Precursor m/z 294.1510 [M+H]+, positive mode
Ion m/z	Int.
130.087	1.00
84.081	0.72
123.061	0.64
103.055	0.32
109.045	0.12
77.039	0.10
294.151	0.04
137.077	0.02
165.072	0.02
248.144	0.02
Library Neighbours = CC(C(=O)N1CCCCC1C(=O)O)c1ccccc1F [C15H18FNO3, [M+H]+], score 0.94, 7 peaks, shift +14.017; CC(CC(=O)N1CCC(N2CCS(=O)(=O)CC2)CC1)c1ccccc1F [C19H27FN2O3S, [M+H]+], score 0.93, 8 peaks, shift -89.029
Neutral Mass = 293.1427
Candidate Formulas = C11H24ClN5S (-1.3 ppm), C16H20FNO3 (+3.4 ppm), C19H19NO2 (+7.3 ppm), C9H17F2N7O2 (+8.7 ppm); 18 CHNOPSFCl formulas within 10 ppm
Formula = C16H20FNO3
Fragments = 130.087 C6H12NO2+; 123.061 C8H8F+; 109.045 C7H6F+; 103.055 C8H7+; 84.081 C5H10N+; 77.039 C6H5+
Smiles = CC(CC(=O)N1CCCCC1C(=O)O)c1ccccc1F
Instrument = Bruker timsTOF Pro 2
Collision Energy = 20/40/60 eV combined
Ccs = 164.1
